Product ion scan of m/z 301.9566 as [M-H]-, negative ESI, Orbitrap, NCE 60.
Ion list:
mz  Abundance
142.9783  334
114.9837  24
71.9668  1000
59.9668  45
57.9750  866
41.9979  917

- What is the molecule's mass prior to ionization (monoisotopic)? 302.9636
- Formula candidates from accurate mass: C10H7Cl2N3O2S (+0.9 ppm), C6H8ClFN3O4PS (-2.3 ppm), C8H5F4NO3S2 (-2.7 ppm), C6H5ClF3N5S2 (+3.9 ppm), C8H6ClN5O2S2 (-4.2 ppm); 22 CHNOPSFCl formulas within 5 ppm
- What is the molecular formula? C10H7Cl2N3O2S
- Label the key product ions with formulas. 41.9979 CNO-
- Which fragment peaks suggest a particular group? 41.9979 = cyanate
- Structure, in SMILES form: O=c1[nH]nc(SCc2cc(Cl)ccc2Cl)c(=O)[nH]1
